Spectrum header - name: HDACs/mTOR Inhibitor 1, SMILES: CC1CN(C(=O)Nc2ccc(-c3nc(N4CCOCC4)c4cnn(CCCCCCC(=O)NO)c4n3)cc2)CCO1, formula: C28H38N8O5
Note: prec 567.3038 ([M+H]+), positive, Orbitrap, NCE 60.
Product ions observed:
323.1254 -> 100
448.2096 -> 37
279.0990 -> 26
236.0565 -> 10
70.0283 -> 8
55.0539 -> 6
404.1824 -> 6
335.1230 -> 6
102.0910 -> 5
